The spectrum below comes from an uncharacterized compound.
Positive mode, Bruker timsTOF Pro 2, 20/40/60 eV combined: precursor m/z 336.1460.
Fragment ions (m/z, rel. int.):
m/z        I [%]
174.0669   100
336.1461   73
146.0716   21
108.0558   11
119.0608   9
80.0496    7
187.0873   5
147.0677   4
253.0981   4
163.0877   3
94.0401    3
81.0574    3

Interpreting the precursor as [M+H]+ gives M = 336.1460 - 1.0073, i.e. 335.1387 Da.
Taking C18H17N5O2 from the 48 candidates at 10 ppm (+1.5 ppm error, RDBE 13).
Can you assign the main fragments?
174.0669 C9H8N3O+, loss of C9H10N2O
163.0877 C9H11N2O+, loss of C9H7N3O
147.0677 C7H7N4+, loss of C11H11NO2
146.0716 C8H8N3+, loss of C10H10N2O2
119.0608 C7H7N2+, loss of C11H11N3O2
On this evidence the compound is 5,7-dimethyl-N-(2-oxo-1,2,3,4-tetrahydroquinolin-6-yl)pyrazolo[1,5-a]pyrimidine-6-carboxamide (C18H17N5O2), SMILES Cc1nc2ccnn2c(C)c1C(=O)Nc1ccc2c(c1)CCC(=O)N2.
